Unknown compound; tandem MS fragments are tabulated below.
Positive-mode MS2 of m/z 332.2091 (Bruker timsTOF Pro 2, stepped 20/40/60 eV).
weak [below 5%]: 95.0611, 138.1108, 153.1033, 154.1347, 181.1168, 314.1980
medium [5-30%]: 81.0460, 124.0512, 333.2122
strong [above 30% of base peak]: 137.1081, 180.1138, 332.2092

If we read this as [M+H]+, the neutral should be 332.2091 - 1.0073 = 331.2018 Da.
Elemental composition C17H25N5O2 (+3.0 ppm, RDBE 8), picked from 16 formulas within 10 ppm.
Peak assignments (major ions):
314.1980 C17H24N5O+, loss of water (H2O)
180.1138 C9H14N3O+, loss of C8H12N2O
153.1033 C8H13N2O+, loss of C9H13N3O
137.1081 C8H13N2+, loss of C9H13N3O2
124.0512 C5H6N3O+, loss of C12H20N2O
81.0460 C4H5N2+, loss of C13H21N3O2
Fragment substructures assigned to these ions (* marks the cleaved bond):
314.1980 *CCC(C(=O)NCc1nccn1CC(C)C)C(*)c1ccnn1C
180.1138 *C(=O)NCc1nccn1CC(C)C
153.1033 *C1CCOC1c1ccnn1C
137.1081 *Cc1nccn1CC(C)C
Confirmed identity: (2R,3R)-2-(1-methyl-1H-pyrazol-5-yl)-N-{[1-(2-methylpropyl)-1H-imidazol-2-yl]methyl}oxolane-3-carboxamide, C17H25N5O2, CC(C)Cn1ccnc1CNC(=O)C1CCOC1c1ccnn1C
